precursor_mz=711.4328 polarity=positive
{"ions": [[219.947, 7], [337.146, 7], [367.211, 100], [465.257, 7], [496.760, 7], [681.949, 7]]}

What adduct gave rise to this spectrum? [2M+Na]+. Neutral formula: C19H28N4O2. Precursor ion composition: C38H56N8NaO4+. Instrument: Bruker timsTOF Pro 2. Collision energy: 40 eV. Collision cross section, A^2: 270.2.
